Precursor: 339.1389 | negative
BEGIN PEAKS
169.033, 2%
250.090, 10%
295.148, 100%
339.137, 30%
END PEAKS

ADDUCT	[M-H]-
NEUTRAL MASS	340.1457
CANDIDATE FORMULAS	C16H30ClFS2 (+0.1 ppm), C16H24N2O4S (+1.5 ppm), C9H21F5N6S (-2.0 ppm), C9H19ClF2N10 (+3.2 ppm), C13H28N2O4S2 (-8.4 ppm); 59 CHNOPSFCl formulas within 10 ppm
FORMULA	C16H24N2O4S
FRAGMENTS	295.148 C15H23N2O2S-, 250.090 C13H16NO2S-
SMILES	Cc1ccc(S(=O)(=O)N2CC(C(=O)O)CC(N(C)C)C2)cc1C
INSTRUMENT	Bruker timsTOF Pro 2
COLLISION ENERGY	20 eV
CCS	183.5
